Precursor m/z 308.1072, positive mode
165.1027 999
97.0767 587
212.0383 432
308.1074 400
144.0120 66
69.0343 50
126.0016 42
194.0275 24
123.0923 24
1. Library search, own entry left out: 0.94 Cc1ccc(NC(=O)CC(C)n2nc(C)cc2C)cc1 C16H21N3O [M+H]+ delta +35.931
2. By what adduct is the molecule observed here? [M+H]+
3. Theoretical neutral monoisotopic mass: 307.0991
4. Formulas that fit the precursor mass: C14H17N3O3S (+2.8 ppm), C10H21F3NO2PS (+5.4 ppm), C11H13N7O4 (-9.7 ppm); 47 CHNOPSFCl formulas within 10 ppm
5. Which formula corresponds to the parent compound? C14H17N3O3S
6. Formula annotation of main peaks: 212.0383 C9H10NO3S+; 165.1027 C9H13N2O+; 97.0767 C5H9N2+
7. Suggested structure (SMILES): c1(C(=O)O)csc(NC(=O)CC(C)n2nc(C)cc2C)c1
8. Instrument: Bruker timsTOF Pro 2
9. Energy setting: 20 eV
10. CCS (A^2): 175.8
